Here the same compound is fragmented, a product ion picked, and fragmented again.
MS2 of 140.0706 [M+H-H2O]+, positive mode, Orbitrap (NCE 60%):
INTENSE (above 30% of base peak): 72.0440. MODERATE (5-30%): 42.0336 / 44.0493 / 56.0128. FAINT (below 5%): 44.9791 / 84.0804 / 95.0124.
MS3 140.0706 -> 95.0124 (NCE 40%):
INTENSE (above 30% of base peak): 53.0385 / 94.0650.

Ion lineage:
C7H10NO2+ -(C2H7N)-> C5H3O2+
Formula: C7H11NO3
Smiles: C1C(C(=O)O)C1C(=O)N(C)C
